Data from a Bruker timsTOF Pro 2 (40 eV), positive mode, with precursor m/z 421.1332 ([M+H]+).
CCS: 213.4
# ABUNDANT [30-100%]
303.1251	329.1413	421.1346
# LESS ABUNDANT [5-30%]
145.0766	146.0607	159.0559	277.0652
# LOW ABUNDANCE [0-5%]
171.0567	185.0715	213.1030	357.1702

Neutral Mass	420.1256
Precursor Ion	C22H21N4O3S+
Formula	C22H20N4O3S
Groups	amide, benzene ring, pyridine, imidazole
Smiles	Cc1nc2cc(C(=O)Nc3ccc4ncccc4c3)ccc2n1C1CCS(=O)(=O)C1
Name	1-(1,1-dioxo-1lambda6-thiolan-3-yl)-2-methyl-N-(quinolin-6-yl)-1H-1,3-benzodiazole-5-carboxamide
